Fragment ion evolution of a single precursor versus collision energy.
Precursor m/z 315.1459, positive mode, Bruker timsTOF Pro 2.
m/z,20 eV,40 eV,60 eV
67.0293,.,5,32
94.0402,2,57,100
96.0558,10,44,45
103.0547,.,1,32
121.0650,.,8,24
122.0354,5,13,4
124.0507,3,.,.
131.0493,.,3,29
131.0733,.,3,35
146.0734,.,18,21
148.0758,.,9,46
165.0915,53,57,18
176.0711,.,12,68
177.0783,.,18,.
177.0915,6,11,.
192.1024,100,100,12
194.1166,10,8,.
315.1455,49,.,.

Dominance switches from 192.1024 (C11H14NO2+) to 94.0402 (C4H4N3+) across the collision energy range.
adduct: [M+H]+
fragments: 194.1166 C11H16NO2+; 192.1024 C11H14NO2+; 177.0915 C11H13O2+; 177.0783 C8H9N4O+; 176.0711 C10H10NO2+; 165.0915 C10H13O2+; 148.0758 C9H10NO+; 146.0734 C8H8N3+
formula: C16H18N4O3
smiles: c12cc(OC)c(OC)cc1CN(C(=O)c1nccnc1N)CC2
